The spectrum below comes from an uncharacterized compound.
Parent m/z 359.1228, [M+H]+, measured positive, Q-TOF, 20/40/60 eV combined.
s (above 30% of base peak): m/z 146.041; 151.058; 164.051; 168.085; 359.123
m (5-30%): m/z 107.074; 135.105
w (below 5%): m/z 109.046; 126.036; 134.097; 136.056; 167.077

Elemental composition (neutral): C19H19FN2O2S. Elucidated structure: Cc1c(NC(=O)C2CC(=O)Nc3cc(F)ccc32)sc2c1CCCC2.
